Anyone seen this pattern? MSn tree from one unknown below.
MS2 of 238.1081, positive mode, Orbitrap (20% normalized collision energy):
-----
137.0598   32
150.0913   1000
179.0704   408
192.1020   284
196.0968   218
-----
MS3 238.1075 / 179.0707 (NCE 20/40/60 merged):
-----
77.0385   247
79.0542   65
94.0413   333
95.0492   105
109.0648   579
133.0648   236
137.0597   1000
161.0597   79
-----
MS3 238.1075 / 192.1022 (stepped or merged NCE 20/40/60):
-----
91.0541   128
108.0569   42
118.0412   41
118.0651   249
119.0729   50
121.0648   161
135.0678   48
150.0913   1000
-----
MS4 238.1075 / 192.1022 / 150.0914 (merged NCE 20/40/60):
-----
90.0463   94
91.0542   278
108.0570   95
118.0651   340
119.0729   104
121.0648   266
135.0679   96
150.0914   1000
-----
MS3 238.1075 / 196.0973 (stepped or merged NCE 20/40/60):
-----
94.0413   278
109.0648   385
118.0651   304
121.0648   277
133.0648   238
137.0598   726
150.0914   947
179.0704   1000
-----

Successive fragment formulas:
C12H16NO4+, minus C2H5NO gives C10H11O3+
C12H16NO4+, minus CH2O2 gives C11H14NO2+, minus C2H2O gives C9H12NO+
C12H16NO4+, minus C2H2O gives C10H14NO3+
{"adduct": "[M+H]+", "formula": "C12H15NO4", "smiles": "COc1ccc(CC(NC(C)=O)C(=O)O)cc1", "name": "2-acetamido-3-(4-methoxyphenyl)propanoic Acid"}
